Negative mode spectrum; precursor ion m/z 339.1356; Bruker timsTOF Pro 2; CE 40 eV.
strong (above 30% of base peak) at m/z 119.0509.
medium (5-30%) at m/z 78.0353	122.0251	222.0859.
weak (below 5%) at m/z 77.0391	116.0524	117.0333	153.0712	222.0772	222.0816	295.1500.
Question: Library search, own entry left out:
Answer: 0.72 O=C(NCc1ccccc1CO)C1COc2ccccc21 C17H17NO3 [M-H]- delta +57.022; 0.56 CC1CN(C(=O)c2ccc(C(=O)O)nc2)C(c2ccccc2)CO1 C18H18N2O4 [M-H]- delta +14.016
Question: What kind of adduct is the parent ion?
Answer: [M-H]-
Question: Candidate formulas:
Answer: C11H22ClFN6O3 (+0.8 ppm), C19H20N2O4 (+1.7 ppm), C9H21FN8O3S (-3.7 ppm), C15H16N8O2 (+9.6 ppm); 60 CHNOPSFCl formulas within 10 ppm
Question: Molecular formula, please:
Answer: C19H20N2O4
Question: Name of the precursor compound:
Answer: 5-(5,5-dimethyl-2-phenylmorpholine-4-carbonyl)pyridine-2-carboxylic acid
Question: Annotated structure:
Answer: CC1(C)COC(c2ccccc2)CN1C(=O)c1ccc(C(=O)O)nc1
